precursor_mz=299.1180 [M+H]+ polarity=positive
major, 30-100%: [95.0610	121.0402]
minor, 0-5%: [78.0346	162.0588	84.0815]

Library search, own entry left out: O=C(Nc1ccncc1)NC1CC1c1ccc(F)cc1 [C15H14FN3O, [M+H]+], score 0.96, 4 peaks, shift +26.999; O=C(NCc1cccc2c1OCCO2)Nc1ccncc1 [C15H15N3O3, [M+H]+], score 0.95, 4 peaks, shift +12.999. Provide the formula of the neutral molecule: C12H18N4O3S. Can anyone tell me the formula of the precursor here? C12H19N4O3S+. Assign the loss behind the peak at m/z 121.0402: C6H14N2O2S. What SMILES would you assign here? CS(=O)(=O)N1CCC(NC(=O)Nc2ccncc2)CC1. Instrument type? Bruker timsTOF Pro 2. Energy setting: 40 eV. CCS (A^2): 168.3.
